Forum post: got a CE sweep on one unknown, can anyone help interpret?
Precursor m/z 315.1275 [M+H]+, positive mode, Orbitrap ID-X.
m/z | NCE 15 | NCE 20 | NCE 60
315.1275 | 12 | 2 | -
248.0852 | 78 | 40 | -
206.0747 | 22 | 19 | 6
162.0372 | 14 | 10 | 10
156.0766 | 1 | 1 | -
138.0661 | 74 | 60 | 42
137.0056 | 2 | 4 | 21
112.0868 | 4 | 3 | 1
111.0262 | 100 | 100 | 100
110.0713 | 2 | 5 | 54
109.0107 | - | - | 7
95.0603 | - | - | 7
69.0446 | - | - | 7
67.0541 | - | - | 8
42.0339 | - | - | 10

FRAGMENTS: 248.0852 C12H14N3OS+; 206.0747 C10H12N3S+; 162.0372 C9H8NS+; 138.0661 C6H8N3O+; 137.0056 C7H5OS+; 111.0262 C6H7S+; 110.0713 C5H8N3+; 42.0339 C2H4N+
FORMULA: C16H18N4OS
SMILES: Cc1n[nH]c(C)c1NC(=O)CC(c1ccsc1)n1cccc1
NAME: EiM08-39301
